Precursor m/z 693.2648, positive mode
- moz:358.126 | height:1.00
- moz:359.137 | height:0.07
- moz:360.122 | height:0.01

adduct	[2M+Na]+
formula	C17H21NO6
fragments	358.126 C17H21NNaO6+
instrument	Bruker timsTOF Pro 2
collision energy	60 eV
ccs	261.1
